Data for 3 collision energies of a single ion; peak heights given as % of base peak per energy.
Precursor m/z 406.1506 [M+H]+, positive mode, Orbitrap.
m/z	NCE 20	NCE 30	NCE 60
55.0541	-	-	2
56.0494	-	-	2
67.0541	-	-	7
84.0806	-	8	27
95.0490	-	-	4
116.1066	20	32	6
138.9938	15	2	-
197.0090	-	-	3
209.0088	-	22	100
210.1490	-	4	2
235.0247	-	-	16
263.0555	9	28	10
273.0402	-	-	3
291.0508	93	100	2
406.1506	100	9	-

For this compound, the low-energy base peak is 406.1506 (C18H24ClF3N3O2+) and the high-energy base peak is 209.0088 (C7H5ClF3N2+).
What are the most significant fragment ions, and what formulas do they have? 291.0508 C12H11ClF3N2O+; 263.0555 C11H11ClF3N2+; 235.0247 C9H7ClF3N2+; 209.0088 C7H5ClF3N2+; 116.1066 C6H14NO+; 84.0806 C5H10N+
Molecular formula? C18H23ClF3N3O2
Molecular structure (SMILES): COC1CCCN(C(=O)C2CCN(c3ncc(C(F)(F)F)cc3Cl)CC2)C1
